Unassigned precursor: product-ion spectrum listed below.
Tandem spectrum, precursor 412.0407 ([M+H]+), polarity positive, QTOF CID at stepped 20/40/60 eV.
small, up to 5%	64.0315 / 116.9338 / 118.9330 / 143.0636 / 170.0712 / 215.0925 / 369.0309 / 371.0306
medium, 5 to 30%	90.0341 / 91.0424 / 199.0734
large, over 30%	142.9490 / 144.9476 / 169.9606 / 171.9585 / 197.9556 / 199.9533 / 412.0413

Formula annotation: C18H14BrN5O2. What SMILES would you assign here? Cc1c(Br)cncc1-c1nc(-c2cccc(-n3c(C)c[nH]c3=O)c2)no1. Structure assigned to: 1-{3-[5-(5-bromo-4-methylpyridin-3-yl)-1,2,4-oxadiazol-3-yl]phenyl}-5-methyl-2,3-dihydro-1H-imidazol-2-one.
